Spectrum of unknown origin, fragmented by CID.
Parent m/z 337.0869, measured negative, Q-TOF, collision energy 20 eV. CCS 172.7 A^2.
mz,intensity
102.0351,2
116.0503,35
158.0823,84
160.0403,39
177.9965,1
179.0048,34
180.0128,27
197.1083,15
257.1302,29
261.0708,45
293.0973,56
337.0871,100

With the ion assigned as [M-H]-, the free molecule has mass 337.0869 + 1.0073 = 338.0942.
Mass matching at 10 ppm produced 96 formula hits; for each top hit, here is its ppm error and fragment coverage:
C14H16FN4O3P -0.7 ppm, 92%
C15H18N2O5S +1.6 ppm, 100%
C10H13F3N6O4 -2.5 ppm, 92%
C17H15N4O2P +2.7 ppm, 92%
The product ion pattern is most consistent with C15H18N2O5S (mass error +1.6 ppm, RDBE 8).
Top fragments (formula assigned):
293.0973 C14H17N2O3S-, loss of carbon dioxide (CO2)
261.0708 C13H13N2O2S-, loss of C2H4O3
180.0128 C8H6NO2S-, loss of C7H11NO3
179.0048 C8H5NO2S-, loss of C7H12NO3
158.0823 C7H12NO3-, loss of C8H5NO2S
116.0503 C8H6N-, loss of C7H11NO5S
Matched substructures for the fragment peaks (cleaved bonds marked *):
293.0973 *C1(COC)CCCN1S(=O)(=O)Cc1cccc(C#N)c1
261.0708 *CC1(*)CCCN1S(=O)(=O)Cc1cccc(C#N)c1
180.0128 *S(=O)(=O)Cc1cccc(C#N)c1
179.0048 *S(=O)(=O)Cc1cccc(C#N)c1
What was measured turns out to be COCC1(C(=O)O)CCCN1S(=O)(=O)Cc1cccc(C#N)c1, i.e. C15H18N2O5S.
